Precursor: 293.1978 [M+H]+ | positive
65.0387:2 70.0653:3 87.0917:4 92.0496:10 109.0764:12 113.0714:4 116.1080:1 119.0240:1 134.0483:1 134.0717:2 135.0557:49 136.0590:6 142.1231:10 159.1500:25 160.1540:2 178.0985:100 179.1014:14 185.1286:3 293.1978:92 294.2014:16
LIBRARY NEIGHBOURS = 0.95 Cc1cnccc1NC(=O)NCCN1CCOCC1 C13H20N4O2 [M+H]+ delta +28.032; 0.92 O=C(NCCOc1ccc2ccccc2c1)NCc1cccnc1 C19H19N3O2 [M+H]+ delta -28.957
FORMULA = C15H24N4O2
FRAGMENTS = 178.0985 C9H12N3O+; 159.1500 C8H19N2O+; 142.1231 C8H16NO+; 135.0557 C7H7N2O+; 113.0714 C5H9N2O+; 109.0764 C6H9N2+; 92.0496 C6H6N+; 87.0917 C4H11N2+
SMILES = Cc1cc(NC(=O)NCCN2CCOCC2(C)C)ccn1
NAME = 1-[2-(3,3-dimethylmorpholin-4-yl)ethyl]-3-(2-methylpyridin-4-yl)urea
INSTRUMENT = Bruker timsTOF Pro 2
COLLISION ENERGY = stepped 20/40/60 eV
CCS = 172.8
